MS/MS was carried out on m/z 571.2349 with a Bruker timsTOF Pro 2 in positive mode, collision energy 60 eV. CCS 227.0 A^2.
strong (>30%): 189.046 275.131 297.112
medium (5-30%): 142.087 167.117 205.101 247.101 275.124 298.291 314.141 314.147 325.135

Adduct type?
[2M+Na]+
Based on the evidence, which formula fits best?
C14H15FN4O
Which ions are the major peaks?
297.112 C14H15FN4NaO+; 189.046 C10H6FN2O+
Does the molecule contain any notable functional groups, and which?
amide; primary amine; benzene ring; pyrrolidine; pyrazole; aryl fluoride
Structure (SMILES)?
NC1CCN(C(=O)c2ccn(-c3cccc(F)c3)n2)C1
Which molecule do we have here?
(3R)-1-[1-(3-fluorophenyl)-1H-pyrazole-3-carbonyl]pyrrolidin-3-amine
